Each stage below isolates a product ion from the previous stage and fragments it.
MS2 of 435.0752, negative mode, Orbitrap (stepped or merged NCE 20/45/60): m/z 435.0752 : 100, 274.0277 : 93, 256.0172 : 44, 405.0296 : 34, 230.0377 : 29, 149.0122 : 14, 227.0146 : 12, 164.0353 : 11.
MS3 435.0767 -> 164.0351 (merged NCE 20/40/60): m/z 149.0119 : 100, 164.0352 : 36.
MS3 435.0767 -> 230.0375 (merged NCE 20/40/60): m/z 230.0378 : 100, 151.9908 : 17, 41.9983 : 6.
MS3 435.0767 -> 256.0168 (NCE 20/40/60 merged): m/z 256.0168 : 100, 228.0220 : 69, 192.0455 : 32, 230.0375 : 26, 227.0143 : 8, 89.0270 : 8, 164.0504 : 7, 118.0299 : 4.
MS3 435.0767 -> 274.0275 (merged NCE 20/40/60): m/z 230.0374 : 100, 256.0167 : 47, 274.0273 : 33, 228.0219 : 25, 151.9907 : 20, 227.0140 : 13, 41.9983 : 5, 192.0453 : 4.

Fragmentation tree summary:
C23H16ClN2O5- -(C15H10ClNO2)-> C8H6NO3-
C23H16ClN2O5- -(C10H7NO4)-> C13H9ClNO-
C23H16ClN2O5- -(C9H9NO3)-> C14H7ClNO2-
Adduct	[M-H]-
Formula	C23H17ClN2O5
Smiles	COc1ccc(OC)c(NC(=O)c2ccc3c(c2)C(=O)N(c2ccc(Cl)cc2)C3=O)c1
